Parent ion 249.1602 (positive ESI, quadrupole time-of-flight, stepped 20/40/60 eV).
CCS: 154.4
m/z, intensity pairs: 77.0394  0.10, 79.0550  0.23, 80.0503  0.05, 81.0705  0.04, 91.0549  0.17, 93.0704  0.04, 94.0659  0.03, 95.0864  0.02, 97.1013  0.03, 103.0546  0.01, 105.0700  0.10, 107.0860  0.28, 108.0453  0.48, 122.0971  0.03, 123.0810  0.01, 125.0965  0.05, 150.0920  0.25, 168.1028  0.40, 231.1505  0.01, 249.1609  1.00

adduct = [M+H]+
formula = C14H20N2O2
groups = amide; alcohol; piperidine
smiles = Cn1cccc1C(=O)N1CC2CCC1C(CO)C2
